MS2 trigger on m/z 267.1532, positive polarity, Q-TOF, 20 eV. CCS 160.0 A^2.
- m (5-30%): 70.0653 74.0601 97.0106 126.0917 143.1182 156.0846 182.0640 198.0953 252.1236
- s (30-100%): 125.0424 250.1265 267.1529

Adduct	[M+H]+
Fragments	250.1265 C14H20NOS+; 198.0953 C10H16NOS+; 182.0640 C9H12NOS+; 156.0846 C8H14NS+; 143.1182 C7H15N2O+; 126.0917 C7H12NO+; 125.0424 C7H9S+; 70.0653 C4H8N+
Neutral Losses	H3N (ammonia) to 250.1265
Formula	C14H22N2OS
Smiles	CC(Cc1cccs1)N(C)C(=O)CC1(N)CCC1
